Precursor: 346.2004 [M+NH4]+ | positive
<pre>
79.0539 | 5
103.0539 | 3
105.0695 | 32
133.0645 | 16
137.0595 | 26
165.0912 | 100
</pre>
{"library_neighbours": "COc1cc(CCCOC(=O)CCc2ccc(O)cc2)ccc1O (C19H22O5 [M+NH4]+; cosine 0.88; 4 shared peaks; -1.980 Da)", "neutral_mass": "328.1675", "formula": "C20H24O4", "precursor_ion": "C20H28NO4+", "fragments": "165.0912 C10H13O2+; 137.0595 C8H9O2+; 133.0645 C9H9O+; 105.0695 C8H9+; 79.0539 C6H7+", "class": "Phenols / Methoxyphenols", "name": "2-methoxy-4-{2-[2-methoxy-4-(prop-2-en-1-yl)phenoxy]propyl}phenol", "smiles": "C=CCc1ccc(OC(C)Cc2ccc(O)c(OC)c2)c(OC)c1", "instrument": "Orbitrap ID-X", "collision_energy": "merged NCE 15/20/60"}
